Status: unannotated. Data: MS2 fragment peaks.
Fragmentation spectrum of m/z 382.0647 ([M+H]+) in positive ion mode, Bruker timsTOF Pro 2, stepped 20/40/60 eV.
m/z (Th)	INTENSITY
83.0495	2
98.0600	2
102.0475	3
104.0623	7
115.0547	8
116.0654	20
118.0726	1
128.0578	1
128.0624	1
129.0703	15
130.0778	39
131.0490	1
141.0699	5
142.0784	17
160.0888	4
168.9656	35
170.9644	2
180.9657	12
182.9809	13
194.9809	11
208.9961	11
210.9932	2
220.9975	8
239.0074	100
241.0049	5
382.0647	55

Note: [M+H]+ assumed; M = 382.0647 - 1.0073 = 381.0574 Da.
Allowing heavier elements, C17H20BrNO4 fits at -0.4 ppm (RDBE 8).
Given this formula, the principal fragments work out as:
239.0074 C11H12BrO+, loss of C6H9NO3
208.9961 C10H10Br+, loss of C7H11NO4
194.9809 C9H8Br+, loss of C8H13NO4
182.9809 C8H8Br+, loss of C9H13NO4
180.9657 C8H6Br+, loss of C9H15NO4
168.9656 C7H6Br+, loss of C10H15NO4
142.0784 C11H10+, loss of C6H11BrNO4
130.0778 C10H10+, loss of C7H11BrNO4
129.0703 C10H9+, loss of C7H12BrNO4
Identity: 1-[4-(3-bromophenyl)oxane-4-carbonyl]pyrrolidine-3-carboxylic acid, C17H20BrNO4, structure C1CC(C(=O)N2CCC(C(=O)O)C2)(c2cccc(Br)c2)CCO1.
